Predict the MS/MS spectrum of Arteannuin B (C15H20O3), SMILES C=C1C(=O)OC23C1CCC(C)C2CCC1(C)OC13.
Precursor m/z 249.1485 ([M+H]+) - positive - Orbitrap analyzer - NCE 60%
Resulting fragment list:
tall (over 30%): 55.0542, 79.0541, 91.0540, 105.0698, 117.0697, 128.0620, 129.0698, 142.0778, 143.0854 | medium (5 to 30%): 93.0699
